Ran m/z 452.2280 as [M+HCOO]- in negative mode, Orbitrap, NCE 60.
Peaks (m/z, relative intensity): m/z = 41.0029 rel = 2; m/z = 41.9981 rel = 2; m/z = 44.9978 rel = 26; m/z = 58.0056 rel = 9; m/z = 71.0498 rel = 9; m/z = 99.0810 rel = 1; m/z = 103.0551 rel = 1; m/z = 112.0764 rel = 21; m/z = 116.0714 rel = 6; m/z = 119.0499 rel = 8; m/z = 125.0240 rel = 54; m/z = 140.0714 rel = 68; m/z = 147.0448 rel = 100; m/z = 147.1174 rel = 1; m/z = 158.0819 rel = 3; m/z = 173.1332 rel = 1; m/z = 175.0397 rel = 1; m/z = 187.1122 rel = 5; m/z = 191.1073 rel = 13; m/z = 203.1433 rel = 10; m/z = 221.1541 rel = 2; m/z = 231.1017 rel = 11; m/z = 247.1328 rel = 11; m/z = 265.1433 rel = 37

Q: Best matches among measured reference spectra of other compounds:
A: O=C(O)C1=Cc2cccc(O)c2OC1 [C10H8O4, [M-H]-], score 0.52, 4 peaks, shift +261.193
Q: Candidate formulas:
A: C16H34FN7S2 (-0.8 ppm), C22H33NO6 (-2.4 ppm), C18H35ClFN5S (+3.0 ppm), C20H32F3NO4 (+3.6 ppm), C18H30ClN9 (-3.6 ppm); 22 CHNOPSFCl formulas within 5 ppm
Q: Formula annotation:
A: C22H33NO6
Q: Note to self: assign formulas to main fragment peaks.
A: 265.1433 C15H21O4-, 231.1017 C14H15O3-, 191.1073 C12H15O2-, 147.0448 C9H7O2-, 140.0714 C7H10NO2-, 125.0240 C6H5O3-, 112.0764 C6H10NO-, 44.9978 CHO2-
Q: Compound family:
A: Organoheterocyclic compounds > Naphthofurans
Q: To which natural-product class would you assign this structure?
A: Terpenoids; Sesquiterpenoids; Drimane sesquiterpenoids
Q: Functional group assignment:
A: ester, lactone, amide, alcohol
Q: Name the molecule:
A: Berkedrimane B
Q: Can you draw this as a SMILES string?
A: CC(=O)NC(C(=O)OC1CCC(C)(C)C2CC=C3C(=O)OCC3(O)C12C)C(C)C
